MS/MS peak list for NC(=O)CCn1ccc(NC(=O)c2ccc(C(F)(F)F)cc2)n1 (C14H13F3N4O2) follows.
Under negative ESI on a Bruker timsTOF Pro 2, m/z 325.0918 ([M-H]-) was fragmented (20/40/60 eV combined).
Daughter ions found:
DOMINANT: m/z 108.0204	254.0551
INTERMEDIATE: m/z 145.0271	325.0927
